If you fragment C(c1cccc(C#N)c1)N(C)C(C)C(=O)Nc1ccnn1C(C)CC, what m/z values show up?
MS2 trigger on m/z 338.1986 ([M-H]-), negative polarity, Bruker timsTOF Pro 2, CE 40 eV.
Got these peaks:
strong (>30%): 82.0411 138.1040
medium (5-30%): 164.0828
weak (<5%): 108.0567 116.0509 178.0977
